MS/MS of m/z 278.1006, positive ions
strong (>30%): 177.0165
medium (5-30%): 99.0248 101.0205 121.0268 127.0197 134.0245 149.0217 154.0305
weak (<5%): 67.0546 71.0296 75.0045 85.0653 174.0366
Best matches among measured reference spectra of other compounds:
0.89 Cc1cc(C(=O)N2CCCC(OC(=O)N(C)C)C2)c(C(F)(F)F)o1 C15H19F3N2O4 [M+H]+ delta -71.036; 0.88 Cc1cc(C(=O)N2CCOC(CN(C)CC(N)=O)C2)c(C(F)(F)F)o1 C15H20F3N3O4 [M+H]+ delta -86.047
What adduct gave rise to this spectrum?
[M+H]+
Computed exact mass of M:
277.0926
Formulas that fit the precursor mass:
C15H16FNOS (-1.2 ppm), C12H14F3NO3 (+2.7 ppm), C14H15NO5 (-6.1 ppm), C7H17F2N3O4S (+9.2 ppm); 24 CHNOPSFCl formulas within 10 ppm
Composition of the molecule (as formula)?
C12H14F3NO3
Peak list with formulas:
177.0165 C7H4F3O2+, 174.0366 C7H6F2NO2+, 149.0217 C6H4F3O+, 121.0268 C5H4F3+, 85.0653 C5H9O+, 67.0546 C5H7+
Structure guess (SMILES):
Cc1cc(C(=O)NCC2CCCO2)c(C(F)(F)F)o1
Instrument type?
Bruker timsTOF Pro 2
Energy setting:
40 eV
Collision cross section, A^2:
155.3
